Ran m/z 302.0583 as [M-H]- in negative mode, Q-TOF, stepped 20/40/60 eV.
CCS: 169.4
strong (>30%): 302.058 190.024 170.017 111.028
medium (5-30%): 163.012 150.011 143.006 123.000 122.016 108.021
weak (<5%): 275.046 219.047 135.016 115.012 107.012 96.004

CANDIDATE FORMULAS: C12H12F3N3OS (+0.9 ppm), C10H14F4NO3P (+2.8 ppm), C14H13N3O3S (-7.2 ppm); 55 CHNOPSFCl formulas within 10 ppm
FORMULA: C12H12F3N3OS
RDBE: 7
SMILES: CCc1ccc(C(=O)Nc2cnn(CC(F)(F)F)c2)s1
